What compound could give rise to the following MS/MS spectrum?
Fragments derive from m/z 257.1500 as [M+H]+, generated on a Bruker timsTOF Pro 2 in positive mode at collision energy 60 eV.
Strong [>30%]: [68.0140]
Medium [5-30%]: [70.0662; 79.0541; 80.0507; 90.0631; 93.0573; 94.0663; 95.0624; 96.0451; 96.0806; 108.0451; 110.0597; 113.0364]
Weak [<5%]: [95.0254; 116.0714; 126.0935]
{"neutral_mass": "256.1423", "precursor_ion": "C12H21N2O4+", "fragments": "113.0364 C4H5N2O2+, 96.0451 C5H6NO+, 95.0624 C5H7N2+, 80.0507 C5H6N+, 68.0140 C3H2NO+", "formula": "C12H20N2O4", "rdbe": "4", "groups": "amide; alcohol", "smiles": "CCC(C)c1cc(C(=O)NC(C)(CO)CO)on1"}
